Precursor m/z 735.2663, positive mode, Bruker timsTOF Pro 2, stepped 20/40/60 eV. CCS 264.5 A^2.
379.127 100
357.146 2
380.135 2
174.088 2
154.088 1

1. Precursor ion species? [2M+Na]+
2. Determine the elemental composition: C19H20N2O5
3. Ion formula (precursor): C38H40N4NaO10+
4. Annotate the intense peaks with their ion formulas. 379.127 C19H20N2NaO5+
5. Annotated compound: 3-({1-[(furan-2-yl)methyl]-5-oxopyrrolidin-3-yl}formamido)-3-phenylpropanoic acid
6. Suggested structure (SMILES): O=C(O)CC(NC(=O)C1CC(=O)N(Cc2ccco2)C1)c1ccccc1
